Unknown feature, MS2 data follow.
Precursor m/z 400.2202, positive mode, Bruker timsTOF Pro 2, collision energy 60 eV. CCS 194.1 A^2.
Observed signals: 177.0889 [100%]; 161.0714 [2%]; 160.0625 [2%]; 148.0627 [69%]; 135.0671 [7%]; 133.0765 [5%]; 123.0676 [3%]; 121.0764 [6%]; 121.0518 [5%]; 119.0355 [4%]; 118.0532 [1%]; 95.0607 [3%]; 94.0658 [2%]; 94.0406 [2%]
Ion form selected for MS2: [M+H]+. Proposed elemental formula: C18H25N9O2. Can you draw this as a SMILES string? COCCN1C(=O)CC(CNc2nc(N)c3cnn(C)c3n2)C1c1cnn(C)c1.
